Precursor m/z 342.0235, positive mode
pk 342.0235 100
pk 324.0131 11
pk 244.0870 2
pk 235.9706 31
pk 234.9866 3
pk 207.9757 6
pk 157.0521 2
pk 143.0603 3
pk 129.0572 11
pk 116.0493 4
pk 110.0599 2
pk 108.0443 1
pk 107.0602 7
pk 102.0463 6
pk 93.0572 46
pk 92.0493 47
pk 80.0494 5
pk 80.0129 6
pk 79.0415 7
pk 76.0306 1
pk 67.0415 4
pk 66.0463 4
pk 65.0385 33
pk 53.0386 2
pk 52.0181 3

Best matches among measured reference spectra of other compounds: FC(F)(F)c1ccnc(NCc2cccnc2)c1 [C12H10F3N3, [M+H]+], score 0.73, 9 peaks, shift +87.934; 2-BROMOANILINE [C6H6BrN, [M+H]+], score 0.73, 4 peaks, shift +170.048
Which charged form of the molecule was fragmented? [M+H]+
What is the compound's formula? C16H12BrN3O
Which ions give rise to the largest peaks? 324.0131 C16H11BrN3+, 234.9866 C10H8BrN2+, 93.0572 C6H7N+, 92.0493 C6H6N+, 80.0494 C5H6N+, 80.0129 C4H2NO+, 79.0415 C5H5N+
Structure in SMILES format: c1(-c2cccc(Br)c2)ccc(=O)n(Cc2cccnc2)n1
Which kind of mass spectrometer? Orbitrap ID-X, MSn scans merged into one pseudo-MS2
Which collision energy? merged NCE 20/40/45/60
